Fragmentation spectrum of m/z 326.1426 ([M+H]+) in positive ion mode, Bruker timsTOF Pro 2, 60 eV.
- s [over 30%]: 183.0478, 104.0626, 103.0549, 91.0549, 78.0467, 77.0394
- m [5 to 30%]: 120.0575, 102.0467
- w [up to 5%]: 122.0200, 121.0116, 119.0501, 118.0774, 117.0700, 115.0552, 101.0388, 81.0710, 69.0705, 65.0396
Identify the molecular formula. C16H23NO4S
In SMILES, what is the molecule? Cc1ccc(CNC(=O)C2(C(C)C)COC2)cc1S(C)(=O)=O
